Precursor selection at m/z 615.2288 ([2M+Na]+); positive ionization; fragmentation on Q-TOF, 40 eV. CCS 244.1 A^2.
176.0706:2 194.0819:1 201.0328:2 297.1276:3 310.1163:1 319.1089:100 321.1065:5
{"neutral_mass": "296.1195", "formula": "C14H20N2O3S", "groups": "amide, sulfone, pyridine", "name": "3-methanesulfonyl-N-{[1-(propan-2-yl)cyclopropyl]methyl}pyridine-2-carboxamide", "smiles": "CC(C)C1(CNC(=O)c2ncccc2S(C)(=O)=O)CC1"}
